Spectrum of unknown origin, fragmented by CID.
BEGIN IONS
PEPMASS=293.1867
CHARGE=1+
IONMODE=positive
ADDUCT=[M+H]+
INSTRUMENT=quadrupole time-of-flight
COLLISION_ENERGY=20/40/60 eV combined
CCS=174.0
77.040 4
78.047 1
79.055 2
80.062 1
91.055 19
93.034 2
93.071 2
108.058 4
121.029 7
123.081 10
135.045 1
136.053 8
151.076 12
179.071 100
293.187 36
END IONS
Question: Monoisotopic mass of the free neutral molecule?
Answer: 292.1787
Question: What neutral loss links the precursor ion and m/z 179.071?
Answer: C6H14N2
Question: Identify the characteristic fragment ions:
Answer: 77.040 = phenyl
Question: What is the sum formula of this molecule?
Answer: C16H24N2O3
Question: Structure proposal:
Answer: CNCC1CCN(C(=O)c2cc(OC)c(C)c(OC)c2)C1
